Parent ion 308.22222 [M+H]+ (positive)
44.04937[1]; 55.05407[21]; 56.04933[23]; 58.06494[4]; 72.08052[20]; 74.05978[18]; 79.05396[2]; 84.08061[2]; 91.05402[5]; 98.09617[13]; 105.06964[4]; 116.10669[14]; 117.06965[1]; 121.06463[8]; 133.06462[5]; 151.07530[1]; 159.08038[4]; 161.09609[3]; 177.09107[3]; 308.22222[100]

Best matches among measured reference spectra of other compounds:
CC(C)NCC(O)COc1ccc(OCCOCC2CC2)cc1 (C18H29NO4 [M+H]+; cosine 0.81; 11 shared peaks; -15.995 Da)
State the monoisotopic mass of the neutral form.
307.2147
What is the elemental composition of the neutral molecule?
C18H29NO3
Product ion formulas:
121.06463 C8H9O+, 116.10669 C6H14NO+, 98.09617 C6H12N+, 91.05402 C7H7+, 74.05978 C3H8NO+, 72.08052 C4H10N+, 56.04933 C3H6N+, 55.05407 C4H7+
Which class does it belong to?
Phenols / Tyrosols and derivatives
Propose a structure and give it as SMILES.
C1(COCCc2ccc(OCC(O)CNC(C)C)cc2)CC1
Compound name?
Levobetaxolol
MS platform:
Orbitrap ID-X
Collision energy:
merged NCE 20/45/60
